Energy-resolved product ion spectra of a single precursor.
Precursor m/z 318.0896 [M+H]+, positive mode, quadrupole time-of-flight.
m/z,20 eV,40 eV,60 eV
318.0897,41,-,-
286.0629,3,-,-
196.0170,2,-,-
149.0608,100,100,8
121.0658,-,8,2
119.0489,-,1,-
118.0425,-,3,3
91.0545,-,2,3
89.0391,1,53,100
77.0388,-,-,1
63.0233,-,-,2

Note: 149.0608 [C9H9O2+] is the top peak at low CE, replaced by 89.0391 [C7H5+] once the energy is high.
fragments: 149.0608 C9H9O2+, 89.0391 C7H5+
formula: C17H16ClNO3
smiles: COCc1ccc(C(=O)N2CCOc3c(Cl)cccc32)cc1
